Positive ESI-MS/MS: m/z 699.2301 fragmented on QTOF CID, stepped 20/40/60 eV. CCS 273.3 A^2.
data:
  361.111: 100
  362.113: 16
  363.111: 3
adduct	[2M+Na]+
formula	C18H18N4OS
